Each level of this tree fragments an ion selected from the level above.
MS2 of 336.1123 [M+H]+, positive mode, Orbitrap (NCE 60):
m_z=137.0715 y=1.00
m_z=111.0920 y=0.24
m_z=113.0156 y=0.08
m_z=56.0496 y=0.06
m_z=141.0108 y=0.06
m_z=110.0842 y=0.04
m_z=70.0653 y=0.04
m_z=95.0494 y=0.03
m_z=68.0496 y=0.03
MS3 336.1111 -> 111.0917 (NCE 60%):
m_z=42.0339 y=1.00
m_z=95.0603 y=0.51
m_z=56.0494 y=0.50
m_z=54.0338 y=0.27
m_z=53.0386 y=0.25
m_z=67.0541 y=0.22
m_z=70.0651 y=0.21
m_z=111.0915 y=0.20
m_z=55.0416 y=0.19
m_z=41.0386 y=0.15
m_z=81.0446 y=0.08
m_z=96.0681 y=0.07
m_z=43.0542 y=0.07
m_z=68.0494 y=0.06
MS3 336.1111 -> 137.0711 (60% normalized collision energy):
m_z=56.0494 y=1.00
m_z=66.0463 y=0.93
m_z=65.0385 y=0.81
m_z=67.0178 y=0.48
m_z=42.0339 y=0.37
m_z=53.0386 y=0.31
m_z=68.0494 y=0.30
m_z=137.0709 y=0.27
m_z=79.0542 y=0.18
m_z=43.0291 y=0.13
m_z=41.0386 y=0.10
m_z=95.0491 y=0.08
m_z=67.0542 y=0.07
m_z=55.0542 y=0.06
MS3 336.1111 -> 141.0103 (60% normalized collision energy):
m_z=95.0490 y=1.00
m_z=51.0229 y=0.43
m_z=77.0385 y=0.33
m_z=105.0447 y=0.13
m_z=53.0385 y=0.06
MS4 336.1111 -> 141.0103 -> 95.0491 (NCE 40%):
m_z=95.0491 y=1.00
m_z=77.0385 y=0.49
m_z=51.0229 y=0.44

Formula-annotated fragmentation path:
C16H19ClN3O3+ -(C10H8ClNO3)-> C6H11N2+
C16H19ClN3O3+ -(C9H10ClNO2)-> C7H9N2O+
- What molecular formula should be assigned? C16H18ClN3O3
- Canonical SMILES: c1cc(Cl)cc(C(CC(=O)O)NC(=O)c2c(C)nn(C)c2C)c1
